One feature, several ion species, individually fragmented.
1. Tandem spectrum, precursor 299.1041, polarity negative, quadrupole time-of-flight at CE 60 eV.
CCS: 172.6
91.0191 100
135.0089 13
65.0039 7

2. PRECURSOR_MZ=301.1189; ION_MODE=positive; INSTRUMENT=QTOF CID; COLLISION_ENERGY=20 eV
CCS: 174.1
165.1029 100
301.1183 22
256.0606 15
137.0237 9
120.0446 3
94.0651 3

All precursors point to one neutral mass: 300.1114 from 299.1041 as [M-H]-, 300.1116 from 301.1189 as [M+H]+.
- Formula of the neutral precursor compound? C16H16N2O4
- Which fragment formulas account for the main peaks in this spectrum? from the [M+H]+ precursor, 256.0606 C14H10NO4+; 165.1029 C9H13N2O+; 137.0237 C7H5O3+; 120.0446 C7H6NO+
- Proposed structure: CCNC(=O)c1cccc(NC(=O)c2c(O)cccc2O)c1
